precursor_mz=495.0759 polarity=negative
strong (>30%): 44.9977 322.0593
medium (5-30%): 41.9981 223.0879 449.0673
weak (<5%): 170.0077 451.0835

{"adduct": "[M+HCOO]-", "formula": "C20H14F4N4O2S", "fragments": "41.9981 CNO-", "smiles": "CC1(C)C(=O)N(c2ccc(C#N)c(C(F)(F)F)c2)C(=S)N1c1ccc(C(N)=O)c(F)c1", "name": "N-desmethyl enzalutamide", "instrument": "Orbitrap ID-X", "collision_energy": "NCE 20%"}
